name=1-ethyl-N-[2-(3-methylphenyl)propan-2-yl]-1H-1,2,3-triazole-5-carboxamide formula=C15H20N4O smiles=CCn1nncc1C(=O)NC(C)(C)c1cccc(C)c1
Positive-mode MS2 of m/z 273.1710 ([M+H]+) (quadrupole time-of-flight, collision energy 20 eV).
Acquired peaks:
68.0137 [3] | 85.0401 [7] | 113.0462 [10] | 133.1017 [3] | 141.0777 [100] | 273.1712 [24]
